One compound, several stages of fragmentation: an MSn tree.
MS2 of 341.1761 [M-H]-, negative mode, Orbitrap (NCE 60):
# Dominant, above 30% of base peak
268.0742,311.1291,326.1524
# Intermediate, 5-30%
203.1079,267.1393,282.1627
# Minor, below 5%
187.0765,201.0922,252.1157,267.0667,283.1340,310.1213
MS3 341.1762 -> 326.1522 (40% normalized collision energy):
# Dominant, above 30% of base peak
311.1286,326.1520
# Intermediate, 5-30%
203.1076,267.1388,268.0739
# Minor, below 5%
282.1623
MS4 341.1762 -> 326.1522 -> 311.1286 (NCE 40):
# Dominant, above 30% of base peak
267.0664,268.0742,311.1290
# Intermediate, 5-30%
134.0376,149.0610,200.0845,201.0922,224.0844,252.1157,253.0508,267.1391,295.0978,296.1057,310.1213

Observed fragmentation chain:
C21H25O4- -(CH3)-> C20H22O4- -(CH3)-> C19H19O4-
Neutral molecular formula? C21H26O4. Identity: Neotriptophenolide. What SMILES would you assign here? COc1c(C(C)C)cc(O)c2c1CCC1C3=C(CCC21C)C(=O)OC3.
